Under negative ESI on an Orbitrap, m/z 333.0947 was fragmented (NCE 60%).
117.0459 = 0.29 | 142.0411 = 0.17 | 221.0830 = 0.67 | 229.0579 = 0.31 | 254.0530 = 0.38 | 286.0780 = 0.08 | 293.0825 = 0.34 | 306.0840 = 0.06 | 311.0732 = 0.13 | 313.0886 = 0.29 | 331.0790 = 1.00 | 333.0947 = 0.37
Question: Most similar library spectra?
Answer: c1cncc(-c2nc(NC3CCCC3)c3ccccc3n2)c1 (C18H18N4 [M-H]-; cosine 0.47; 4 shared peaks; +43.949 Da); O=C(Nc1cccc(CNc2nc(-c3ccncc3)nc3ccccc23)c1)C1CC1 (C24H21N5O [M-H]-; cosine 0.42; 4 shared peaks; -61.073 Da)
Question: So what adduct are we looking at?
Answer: [M-H]-
Question: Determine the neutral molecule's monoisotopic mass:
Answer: 334.1030
Question: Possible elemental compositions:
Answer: C12H22Cl2F2N2O2 (-2.0 ppm), C15H17F3O5 (-2.5 ppm), C19H12F2N4 (-3.1 ppm), C11H23ClO9 (-3.2 ppm); 42 CHNOPSFCl formulas within 5 ppm
Question: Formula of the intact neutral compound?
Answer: C19H12F2N4
Question: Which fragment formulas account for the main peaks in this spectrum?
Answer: 313.0886 C19H10FN4-; 293.0825 C19H9N4-; 254.0530 C14H6F2N3-; 221.0830 C13H9N4-; 142.0411 C8H4N3-
Question: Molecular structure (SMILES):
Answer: Fc1ccc(Nc2nc(-c3ccncc3)nc3ccccc23)cc1F
